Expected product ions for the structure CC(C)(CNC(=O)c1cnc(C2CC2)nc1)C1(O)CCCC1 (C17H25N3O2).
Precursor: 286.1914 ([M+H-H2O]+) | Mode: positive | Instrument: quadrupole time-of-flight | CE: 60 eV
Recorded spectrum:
147.0558 <22>
119.0604 <100>
118.0538 <12>
93.0574 <3>
93.0453 <5>
92.0497 <43>
68.0496 <13>
